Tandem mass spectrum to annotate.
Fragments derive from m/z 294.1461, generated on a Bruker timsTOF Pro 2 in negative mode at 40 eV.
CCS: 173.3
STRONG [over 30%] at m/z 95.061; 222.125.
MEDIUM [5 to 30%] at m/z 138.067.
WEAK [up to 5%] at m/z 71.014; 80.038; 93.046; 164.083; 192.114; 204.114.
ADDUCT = [M-H]-
FRAGMENTS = 222.125 C11H16N3O2-; 138.067 C6H8N3O-; 95.061 C5H7N2-
FORMULA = C14H21N3O4
SMILES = CCc1cc(C(=O)N(CCC(=O)O)CC2CCCO2)n[nH]1
